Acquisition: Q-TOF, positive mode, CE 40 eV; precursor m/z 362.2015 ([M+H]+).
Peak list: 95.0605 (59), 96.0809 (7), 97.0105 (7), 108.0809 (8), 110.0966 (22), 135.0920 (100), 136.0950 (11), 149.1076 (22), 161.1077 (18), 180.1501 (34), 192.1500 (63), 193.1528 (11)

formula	C18H27N5OS
rdbe	8
smiles	c1(CNC(=O)N(C)CC2CCCN(C)C2c2cnn(C)c2)ccsc1
name	1-methyl-1-{[(2R,3S)-1-methyl-2-(1-methyl-1H-pyrazol-4-yl)piperidin-3-yl]methyl}-3-[(thiophen-3-yl)methyl]urea
